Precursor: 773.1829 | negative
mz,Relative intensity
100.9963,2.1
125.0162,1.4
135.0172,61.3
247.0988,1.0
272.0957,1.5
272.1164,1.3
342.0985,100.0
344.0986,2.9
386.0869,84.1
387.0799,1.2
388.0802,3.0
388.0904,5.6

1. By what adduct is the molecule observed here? [2M-H]-
2. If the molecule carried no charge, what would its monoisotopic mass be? 387.0961
3. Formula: C17H17ClF3N3O2
4. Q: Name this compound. 2-chloro-3-({4-[3-(trifluoromethyl)-1H-pyrazol-1-yl]piperidin-1-yl}methyl)benzoic acid
5. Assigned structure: O=C(O)c1cccc(CN2CCC(n3ccc(C(F)(F)F)n3)CC2)c1Cl
6. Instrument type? Bruker timsTOF Pro 2
7. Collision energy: 40 eV
8. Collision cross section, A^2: 275.7
